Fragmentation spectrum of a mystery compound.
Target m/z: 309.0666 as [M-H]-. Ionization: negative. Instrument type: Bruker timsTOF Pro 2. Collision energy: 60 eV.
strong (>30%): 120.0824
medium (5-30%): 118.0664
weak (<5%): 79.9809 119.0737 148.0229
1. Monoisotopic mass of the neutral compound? 310.0736
2. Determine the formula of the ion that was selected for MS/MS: C12H13N4O4S-
3. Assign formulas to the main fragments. 120.0824 C8H10N-, 119.0737 C8H9N-, 118.0664 C8H8N-
4. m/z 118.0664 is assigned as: C8H8N-
5. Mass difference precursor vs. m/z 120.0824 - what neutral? C4H3N3O4S
6. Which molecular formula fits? C12H14N4O4S
7. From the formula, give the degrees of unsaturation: 8
8. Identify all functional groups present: carboxylic acid, aniline nitrogen, sulfonamide, benzene ring
9. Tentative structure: Cc1cc(NS(=O)(=O)c2cnnn2C)c(C(=O)O)cc1C
